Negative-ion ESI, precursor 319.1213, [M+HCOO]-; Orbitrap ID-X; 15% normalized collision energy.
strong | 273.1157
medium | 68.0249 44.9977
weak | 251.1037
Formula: C14H15FN4O
Can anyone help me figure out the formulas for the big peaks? 273.1157 C14H14FN4O-, 68.0249 C2H2N3-
2D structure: Cc1cc(C(=O)NC2CC(n3cncn3)C2)ccc1F
